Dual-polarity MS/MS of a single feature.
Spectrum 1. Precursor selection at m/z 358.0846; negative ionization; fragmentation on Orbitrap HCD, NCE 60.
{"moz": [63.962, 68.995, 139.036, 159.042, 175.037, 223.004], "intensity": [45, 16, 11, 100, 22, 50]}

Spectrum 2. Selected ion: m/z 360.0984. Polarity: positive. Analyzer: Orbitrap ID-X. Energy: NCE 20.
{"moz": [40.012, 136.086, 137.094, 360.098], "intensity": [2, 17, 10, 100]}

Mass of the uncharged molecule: 359.0919 from 358.0846 as [M-H]-, 359.0911 from 360.0984 as [M+H]+.
- Molecular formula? C15H16F3N3O2S
- Propose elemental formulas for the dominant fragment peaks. from the [M+H]+ precursor, 137.094 C7H11N3+, 136.086 C7H10N3+
- What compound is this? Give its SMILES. O=S(=O)(Nc1cnn2c1CCCC2)c1ccc(CC(F)(F)F)cc1
